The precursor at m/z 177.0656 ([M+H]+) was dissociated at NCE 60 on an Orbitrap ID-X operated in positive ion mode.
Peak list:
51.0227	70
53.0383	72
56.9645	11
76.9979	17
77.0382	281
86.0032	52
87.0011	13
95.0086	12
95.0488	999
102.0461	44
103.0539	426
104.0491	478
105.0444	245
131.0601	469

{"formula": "C9H8N2O2", "smiles": "O=C(O)Cn1ncc2ccccc21"}
